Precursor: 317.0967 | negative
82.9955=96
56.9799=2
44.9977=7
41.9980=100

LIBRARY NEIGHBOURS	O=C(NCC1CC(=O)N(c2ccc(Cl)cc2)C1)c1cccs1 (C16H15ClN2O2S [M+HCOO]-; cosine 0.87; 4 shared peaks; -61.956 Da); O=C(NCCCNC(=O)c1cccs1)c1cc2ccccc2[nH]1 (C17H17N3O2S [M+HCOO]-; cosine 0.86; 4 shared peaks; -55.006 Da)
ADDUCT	[M-H]-
NEUTRAL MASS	318.1038
CANDIDATE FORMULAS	C16H18N2O3S (+0.5 ppm), C11H21F2O6P (-1.3 ppm), C14H20FO5P (+2.3 ppm), C11H18F4N2O2S (+4.6 ppm); 33 CHNOPSFCl formulas within 5 ppm
FORMULA	C16H18N2O3S
FRAGMENTS	82.9955 C4H3S-, 41.9980 CNO-
RDBE	9
GROUPS	amide, methoxy, benzene ring, thiophene
SMILES	COc1c(C)cccc1C(=O)NCCNC(=O)c1cccs1
NAME	N-(2-{[(2-methoxy-3-methylphenyl)carbonyl]amino}ethyl)thiophene-2-carboxamide
INSTRUMENT	Orbitrap ID-X
COLLISION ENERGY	NCE 60
